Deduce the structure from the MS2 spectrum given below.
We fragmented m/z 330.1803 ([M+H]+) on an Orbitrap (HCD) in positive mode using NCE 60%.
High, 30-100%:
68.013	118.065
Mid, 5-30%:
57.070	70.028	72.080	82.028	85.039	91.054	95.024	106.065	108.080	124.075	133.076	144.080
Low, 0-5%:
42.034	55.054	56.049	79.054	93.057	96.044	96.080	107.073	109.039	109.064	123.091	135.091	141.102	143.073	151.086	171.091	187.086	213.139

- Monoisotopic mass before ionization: 329.1739
- Peak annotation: 151.086 C8H11N2O+; 91.054 C7H7+; 72.080 C4H10N+; 57.070 C4H9+; 56.049 C3H6N+; 55.054 C4H7+; 42.034 C2H4N+
- Assignment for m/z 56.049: C3H6N+
- Peaks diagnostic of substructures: 57.070 = butyl cation
- Formula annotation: C18H23N3O3
- Notes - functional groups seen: ester; aniline nitrogen; benzene ring
- Molecular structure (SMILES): CCCCNc1cc(=O)n(-c2ccccc2C)nc1C(=O)OCC
